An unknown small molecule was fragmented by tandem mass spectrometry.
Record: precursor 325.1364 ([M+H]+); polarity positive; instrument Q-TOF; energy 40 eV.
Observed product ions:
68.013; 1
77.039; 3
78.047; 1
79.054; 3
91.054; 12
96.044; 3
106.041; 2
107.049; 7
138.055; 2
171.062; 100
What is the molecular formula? C16H18F2N2O3. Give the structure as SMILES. CCc1noc(C)c1C(=O)NCc1cccc(OCC(F)F)c1.
